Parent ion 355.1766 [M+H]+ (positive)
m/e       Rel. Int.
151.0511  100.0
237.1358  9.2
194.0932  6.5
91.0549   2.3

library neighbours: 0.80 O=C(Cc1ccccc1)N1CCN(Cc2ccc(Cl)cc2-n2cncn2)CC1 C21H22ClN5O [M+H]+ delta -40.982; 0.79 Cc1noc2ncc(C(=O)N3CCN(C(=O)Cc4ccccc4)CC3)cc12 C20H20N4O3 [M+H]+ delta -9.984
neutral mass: 354.1692
formula: C19H22N4O3
fragments: 237.1358 C11H17N4O2+; 194.0932 C9H12N3O2+; 151.0511 C7H7N2O2+
diagnostic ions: 91.0549 = benzyl/tropylium
smiles: O=C(Cc1ccccc1)N1CCN(C(=O)c2cc3n(n2)CCCO3)CC1
name: 2-phenyl-1-(4-{5H,6H,7H-pyrazolo[3,2-b][1,3]oxazine-2-carbonyl}piperazin-1-yl)ethan-1-one
instrument: Bruker timsTOF Pro 2
collision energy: 40 eV
ccs: 176.6
